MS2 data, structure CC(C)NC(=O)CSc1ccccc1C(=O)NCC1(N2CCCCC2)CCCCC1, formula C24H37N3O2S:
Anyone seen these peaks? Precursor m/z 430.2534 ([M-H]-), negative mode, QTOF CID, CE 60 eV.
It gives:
**> 30 %** 149.007 [C8H5OS-],100.077 [C5H10NO-],331.187 [C19H27N2OS-]
**5–30 %** 123.027 [C7H7S-],331.179,269.173,356.274,178.087
**≤ 5 %** 77.040 [C6H5-]
Collision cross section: 209.4
